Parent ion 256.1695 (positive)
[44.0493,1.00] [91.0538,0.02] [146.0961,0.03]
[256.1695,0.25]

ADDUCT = [M+H]+
FORMULA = C17H21NO
FRAGMENTS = 44.0493 C2H6N+
INSTRUMENT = Orbitrap ID-X
COLLISION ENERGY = stepped or merged NCE 20/30/45/60
